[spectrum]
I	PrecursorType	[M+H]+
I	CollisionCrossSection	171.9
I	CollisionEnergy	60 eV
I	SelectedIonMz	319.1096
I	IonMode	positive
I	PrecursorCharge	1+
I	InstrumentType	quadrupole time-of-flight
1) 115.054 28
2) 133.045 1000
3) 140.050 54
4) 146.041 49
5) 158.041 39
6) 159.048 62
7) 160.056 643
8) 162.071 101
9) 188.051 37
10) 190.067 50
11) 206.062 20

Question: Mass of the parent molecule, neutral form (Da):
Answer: 318.1016
Question: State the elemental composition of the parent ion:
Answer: C16H16FN2O4+
Question: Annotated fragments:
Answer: 162.071 C10H9FN+, 160.056 C10H7FN+, 159.048 C10H6FN+
Question: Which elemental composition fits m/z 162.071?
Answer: C10H9FN+
Question: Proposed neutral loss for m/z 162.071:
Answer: C6H7NO4
Question: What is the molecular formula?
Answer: C16H15FN2O4
Question: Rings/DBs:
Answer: 10
Question: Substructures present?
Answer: carboxylic acid; amide; benzene ring; pyridine; morpholine; aryl fluoride
Question: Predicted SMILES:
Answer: Cc1nc2cc(F)ccc2cc1C(=O)N1CCOCC1C(=O)O
